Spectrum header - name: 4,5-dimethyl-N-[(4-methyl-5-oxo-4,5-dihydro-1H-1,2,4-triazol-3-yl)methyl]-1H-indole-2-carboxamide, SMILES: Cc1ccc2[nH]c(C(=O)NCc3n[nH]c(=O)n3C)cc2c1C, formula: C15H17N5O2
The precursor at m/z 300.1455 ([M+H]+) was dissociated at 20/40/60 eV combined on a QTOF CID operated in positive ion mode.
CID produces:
strong (>30%): 117.0705 172.0762 [C11H10NO+]
medium (5-30%): 112.0511 [C4H6N3O+] 144.0813 [C10H10N+]
weak (<5%): 91.0552 115.0549 [C9H7+] 129.0779 [C4H9N4O+] 300.1465 [C15H18N5O2+]
Ion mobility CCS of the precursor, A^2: 180.3
